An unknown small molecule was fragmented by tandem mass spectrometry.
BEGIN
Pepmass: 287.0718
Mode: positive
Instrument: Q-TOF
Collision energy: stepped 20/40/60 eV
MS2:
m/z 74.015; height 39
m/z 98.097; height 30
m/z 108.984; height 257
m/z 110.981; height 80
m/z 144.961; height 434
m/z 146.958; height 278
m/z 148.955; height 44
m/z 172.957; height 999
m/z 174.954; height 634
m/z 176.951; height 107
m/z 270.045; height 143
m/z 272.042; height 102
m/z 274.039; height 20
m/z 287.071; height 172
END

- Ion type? [M+H]+
- Mass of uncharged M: 286.0640
- Which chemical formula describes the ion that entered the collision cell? C13H17Cl2N2O+
- Major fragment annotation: 270.045 C13H14Cl2NO+; 172.957 C7H3Cl2O+; 144.961 C6H3Cl2+; 108.984 C6H2Cl+; 74.015 C6H2+
- m/z 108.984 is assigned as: C6H2Cl+
- Losses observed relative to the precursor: H3N (ammonia) to 270.045
- Assigned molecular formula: C13H16Cl2N2O
- What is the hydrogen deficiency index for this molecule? 6
- What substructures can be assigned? amide, primary amine, benzene ring, piperidine, aryl chloride
- Output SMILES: c1ccc(Cl)c(Cl)c1C(=O)N1CCC(CN)CC1
- Name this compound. 1-[1-(2,3-dichlorobenzoyl)piperidin-4-yl]methanamine
